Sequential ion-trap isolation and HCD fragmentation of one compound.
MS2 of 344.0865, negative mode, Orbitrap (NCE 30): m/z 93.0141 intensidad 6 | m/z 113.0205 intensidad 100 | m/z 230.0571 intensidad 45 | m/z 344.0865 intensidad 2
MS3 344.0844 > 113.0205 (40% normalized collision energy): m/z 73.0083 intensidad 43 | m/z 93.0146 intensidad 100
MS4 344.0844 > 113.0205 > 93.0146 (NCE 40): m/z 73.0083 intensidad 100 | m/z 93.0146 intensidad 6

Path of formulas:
C17H12F2N3O3- -(C11H9N3O3)-> C6H3F2- -(FH)-> C6H2F-
Precursor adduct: [M-H]-. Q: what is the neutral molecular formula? C17H13F2N3O3. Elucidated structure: CCOC(=O)c1cnn2ccc(NC(=O)c3c(F)cccc3F)cc12.
